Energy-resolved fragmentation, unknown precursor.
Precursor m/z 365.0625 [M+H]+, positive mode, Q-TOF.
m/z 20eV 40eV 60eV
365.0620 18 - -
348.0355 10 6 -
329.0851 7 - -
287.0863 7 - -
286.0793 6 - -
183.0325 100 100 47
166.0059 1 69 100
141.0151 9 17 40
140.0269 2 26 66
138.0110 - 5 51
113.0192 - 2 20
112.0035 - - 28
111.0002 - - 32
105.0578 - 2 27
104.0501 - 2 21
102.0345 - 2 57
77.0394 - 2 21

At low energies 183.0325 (C8H8ClN2O+) dominates the spectrum; 166.0059 (C8H5ClNO+) does so at high energies.
fragments: 348.0355 C16H9ClF2N3O2+, 183.0325 C8H8ClN2O+, 166.0059 C8H5ClNO+, 113.0192 C6H3F2+
formula: C16H11ClF2N4O2
smiles: NC(=O)c1ccc(NCc2noc(-c3ccc(F)cc3F)n2)cc1Cl
name: 2-chloro-4-({[5-(2,4-difluorophenyl)-1,2,4-oxadiazol-3-yl]methyl}amino)benzamide
